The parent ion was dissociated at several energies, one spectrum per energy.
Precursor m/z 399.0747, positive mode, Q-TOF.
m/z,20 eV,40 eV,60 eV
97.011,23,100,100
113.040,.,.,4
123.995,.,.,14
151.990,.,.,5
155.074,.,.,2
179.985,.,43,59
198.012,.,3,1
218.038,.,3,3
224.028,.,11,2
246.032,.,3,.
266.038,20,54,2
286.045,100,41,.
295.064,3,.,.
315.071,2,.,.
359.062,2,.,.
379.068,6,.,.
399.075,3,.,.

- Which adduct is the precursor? [M+H]+
- What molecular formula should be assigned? C18H17ClF2N2O2S
- In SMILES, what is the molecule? CC(F)(F)C1(C(=O)Nc2ccc(Cl)c(C(=O)NCc3cccs3)c2)CC1
